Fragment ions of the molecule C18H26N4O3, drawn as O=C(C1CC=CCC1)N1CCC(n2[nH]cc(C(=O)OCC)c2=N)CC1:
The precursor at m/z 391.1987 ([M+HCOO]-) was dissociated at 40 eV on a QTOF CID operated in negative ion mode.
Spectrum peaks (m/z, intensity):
	peak 154.062 / 100 <C6H8N3O2->
	peak 108.020 / 33 <C4H2N3O->
	peak 220.109 / 14 <C11H14N3O2->
	peak 345.194 / 2 <C18H25N4O3->
Ion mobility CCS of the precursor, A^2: 204.9
